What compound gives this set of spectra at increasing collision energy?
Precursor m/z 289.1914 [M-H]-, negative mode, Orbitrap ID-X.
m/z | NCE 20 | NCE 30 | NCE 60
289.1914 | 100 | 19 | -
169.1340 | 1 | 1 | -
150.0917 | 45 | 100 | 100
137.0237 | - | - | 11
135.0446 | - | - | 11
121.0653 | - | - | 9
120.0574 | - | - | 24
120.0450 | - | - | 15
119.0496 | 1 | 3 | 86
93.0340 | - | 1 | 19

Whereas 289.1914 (C17H25N2O2-) is the most intense fragment under gentle conditions, 150.0917 (C9H12NO-) prevails under harsh ones.
FRAGMENTS	150.0917 C9H12NO-; 120.0574 C8H8O-; 119.0496 C8H7O-; 93.0340 C6H5O-
FORMULA	C17H26N2O2
SMILES	C1CCCCC(NC(=O)N(C)C(C)c2cccc(O)c2)C1
